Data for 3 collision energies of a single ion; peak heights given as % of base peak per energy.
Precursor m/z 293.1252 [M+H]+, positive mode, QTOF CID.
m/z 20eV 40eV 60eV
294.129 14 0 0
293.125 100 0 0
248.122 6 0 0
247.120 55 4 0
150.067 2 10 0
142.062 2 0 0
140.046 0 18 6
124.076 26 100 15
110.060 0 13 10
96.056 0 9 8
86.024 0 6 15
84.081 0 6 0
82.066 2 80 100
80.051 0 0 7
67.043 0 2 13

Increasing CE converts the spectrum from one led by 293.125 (C13H17N4O4+) to one led by 82.066 (C5H8N+).
FRAGMENTS	247.120 C12H15N4O2+, 150.067 C7H8N3O+, 140.046 C5H6N3O2+, 124.076 C7H10NO+, 110.060 C6H8NO+, 82.066 C5H8N+, 67.043 C4H5N+
FORMULA	C13H16N4O4
NAME	2-{4-[2-(3,5-dimethyl-1,2-oxazol-4-yl)propanamido]-1H-pyrazol-1-yl}acetic acid
SMILES	Cc1noc(C)c1C(C)C(=O)Nc1cnn(CC(=O)O)c1
